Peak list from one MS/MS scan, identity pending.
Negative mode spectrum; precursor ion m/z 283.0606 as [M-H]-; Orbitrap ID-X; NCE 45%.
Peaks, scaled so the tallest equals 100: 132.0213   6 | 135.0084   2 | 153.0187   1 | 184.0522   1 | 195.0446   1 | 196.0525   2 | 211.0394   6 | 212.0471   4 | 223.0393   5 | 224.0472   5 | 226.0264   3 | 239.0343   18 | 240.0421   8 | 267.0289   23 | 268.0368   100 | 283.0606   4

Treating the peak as [M-H]- leaves a neutral of 283.0606 + 1.0073 = 284.0679 Da.
Tolerance 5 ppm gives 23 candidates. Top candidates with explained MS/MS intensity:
C14H14F2O2S -1.3 ppm, 99%
C16H12O5 -2.1 ppm, 100%
C7H14FN4O5P -2.5 ppm, 99%
Formula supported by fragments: C16H12O5, -2.1 ppm, RDBE 11.
Annotated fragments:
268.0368 C15H8O5-, loss of a methyl radical (CH3)
267.0289 C15H7O5-, loss of CH4
240.0421 C14H8O4-, loss of C2H3O
239.0343 C14H7O4-, loss of C2H4O
132.0213 C8H4O2-, loss of C8H7O3
Cleavage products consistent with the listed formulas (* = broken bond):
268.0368 *Oc1ccc(-c2coc3cc(O)cc(O)c3c2=O)cc1
267.0289 *Oc1ccc(-c2coc3cc(O)cc(O)c3c2=O)cc1
The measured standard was biochanin A (C16H12O5), SMILES c1(-c2coc3cc(O)cc(O)c3c2=O)ccc(OC)cc1.
To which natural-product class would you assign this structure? Shikimates and Phenylpropanoids; Isoflavonoids; Isoflavones
Family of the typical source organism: Fabaceae
